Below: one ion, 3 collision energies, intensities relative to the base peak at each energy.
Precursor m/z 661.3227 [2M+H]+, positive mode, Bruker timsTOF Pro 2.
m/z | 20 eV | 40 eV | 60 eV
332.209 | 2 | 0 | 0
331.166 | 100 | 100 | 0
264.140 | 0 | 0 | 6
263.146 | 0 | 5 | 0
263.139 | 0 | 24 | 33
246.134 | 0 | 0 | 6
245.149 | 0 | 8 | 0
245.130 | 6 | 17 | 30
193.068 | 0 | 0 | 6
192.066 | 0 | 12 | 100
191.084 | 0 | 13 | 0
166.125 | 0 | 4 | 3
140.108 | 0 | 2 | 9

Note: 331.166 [C18H23N2O4+] is the top peak at low CE, replaced by 192.066 [C10H10NO3+] once the energy is high.
FRAGMENTS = 331.166 C18H23N2O4+, 263.139 C14H19N2O3+, 245.130 C14H17N2O2+, 192.066 C10H10NO3+
FORMULA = C18H22N2O4
SMILES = c1(C(=O)O)cccc(C(=O)N2CCN(C(=O)C3CC3)CC2(C)C)c1
